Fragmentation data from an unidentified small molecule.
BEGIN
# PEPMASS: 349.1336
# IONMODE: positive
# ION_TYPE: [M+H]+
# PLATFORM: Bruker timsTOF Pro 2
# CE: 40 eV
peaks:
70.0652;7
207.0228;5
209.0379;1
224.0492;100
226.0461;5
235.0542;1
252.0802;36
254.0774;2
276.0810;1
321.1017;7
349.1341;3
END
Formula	C16H20N4O3S
Smiles	CCOC(=O)c1sc2nc(C)nc(NC3CCCNC3=O)c2c1C
